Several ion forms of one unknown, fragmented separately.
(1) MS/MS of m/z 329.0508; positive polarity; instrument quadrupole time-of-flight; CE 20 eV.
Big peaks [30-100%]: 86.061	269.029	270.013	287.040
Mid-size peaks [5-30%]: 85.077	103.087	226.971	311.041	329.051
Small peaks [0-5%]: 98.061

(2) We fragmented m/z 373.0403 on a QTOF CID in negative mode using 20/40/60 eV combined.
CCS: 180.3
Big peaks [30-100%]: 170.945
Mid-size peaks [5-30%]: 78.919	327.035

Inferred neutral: 328.0435 from 329.0508 as [M+H]+, 328.0421 from 373.0403 as [M+HCOO]-
{"formula": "C13H17BrN2O3", "fragments": "from the [M+HCOO]- precursor, 327.035 C13H16BrN2O3-; 170.945 C6H4BrO-; 78.919 Br-", "smiles": "CC(=O)NCCNC(=O)CCOc1cccc(Br)c1", "name": "3-(3-bromophenoxy)-N-(2-acetamidoethyl)propanamide"}
